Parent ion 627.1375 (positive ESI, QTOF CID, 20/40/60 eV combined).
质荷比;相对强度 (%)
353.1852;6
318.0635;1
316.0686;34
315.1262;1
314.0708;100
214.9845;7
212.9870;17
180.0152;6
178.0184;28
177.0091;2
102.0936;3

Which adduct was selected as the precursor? [2M+H]+
Neutral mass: 313.0636
Which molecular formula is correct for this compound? C15H17Cl2NO2
Can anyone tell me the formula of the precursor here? C30H35Cl4N2O4+
Interpreted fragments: 314.0708 C15H18Cl2NO2+; 212.9870 C10H7Cl2O+
2D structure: O=C(NCC1CCOC1)C1CC1c1cccc(Cl)c1Cl
